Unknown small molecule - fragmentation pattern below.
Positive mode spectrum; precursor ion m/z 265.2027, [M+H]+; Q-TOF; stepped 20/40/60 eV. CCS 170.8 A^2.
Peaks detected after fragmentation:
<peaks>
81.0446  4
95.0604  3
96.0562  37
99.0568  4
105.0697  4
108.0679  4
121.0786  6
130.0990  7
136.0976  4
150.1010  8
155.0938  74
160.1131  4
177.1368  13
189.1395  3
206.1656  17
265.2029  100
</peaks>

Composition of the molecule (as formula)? C14H24N4O
Report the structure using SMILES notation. CNC(=O)Cn1cc(NC2CC(C)(C)CC2C)cn1
Identify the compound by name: N-methyl-2-{4-[(2,4,4-trimethylcyclopentyl)amino]-1H-pyrazol-1-yl}acetamide
